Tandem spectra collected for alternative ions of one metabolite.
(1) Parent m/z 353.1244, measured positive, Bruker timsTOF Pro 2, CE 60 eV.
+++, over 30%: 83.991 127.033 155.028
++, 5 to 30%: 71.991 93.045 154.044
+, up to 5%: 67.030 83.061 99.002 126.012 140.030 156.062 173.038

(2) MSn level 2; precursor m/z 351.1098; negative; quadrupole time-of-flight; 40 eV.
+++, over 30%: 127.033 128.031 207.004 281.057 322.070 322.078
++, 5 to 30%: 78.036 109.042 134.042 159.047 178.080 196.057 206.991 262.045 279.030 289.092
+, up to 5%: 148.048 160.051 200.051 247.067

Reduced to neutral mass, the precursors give 352.1171 from 353.1244 as [M+H]+, 352.1171 from 351.1098 as [M-H]-.
State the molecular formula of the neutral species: C16H18F2N4OS
Main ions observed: from the [M+H]+ precursor, 155.028 C6H7N2OS+; 154.044 C6H8N3S+; 127.033 C5H7N2S+; 93.045 C5H5N2+; 83.991 C3H2NS+
Assigned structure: CCNc1nc(C(=O)N2CCN(c3cc(F)ccc3F)CC2)cs1
